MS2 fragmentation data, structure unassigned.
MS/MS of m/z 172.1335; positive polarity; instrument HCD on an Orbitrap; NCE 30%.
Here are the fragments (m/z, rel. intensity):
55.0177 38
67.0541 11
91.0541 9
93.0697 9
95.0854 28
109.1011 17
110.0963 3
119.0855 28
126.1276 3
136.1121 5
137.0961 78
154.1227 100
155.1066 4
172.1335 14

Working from [M+H]+: M = 172.1335 - 1.0073 = 171.1262 Da.
Tolerance 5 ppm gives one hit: C9H17NO2, mass error +1.7 ppm, RDBE 2.
Interpreting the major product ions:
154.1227 C9H16NO+, loss of water (H2O)
137.0961 C9H13O+, loss of H5NO
119.0855 C9H11+, loss of H7NO2
109.1011 C8H13+, loss of CH5NO2
95.0854 C7H11+, loss of C2H7NO2
67.0541 C5H7+, loss of C4H11NO2
55.0177 C3H3O+, loss of C6H15NO
Fragmentation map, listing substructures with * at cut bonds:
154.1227 *C(=O)CC1(CN)CCCCC1
137.0961 *CC1(CC(*)=O)CCCCC1
109.1011 *CC1(C*)CCCCC1
67.0541 *CCCCC*
Best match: gabapentin (C9H17NO2), SMILES NCC1(CC(=O)O)CCCCC1
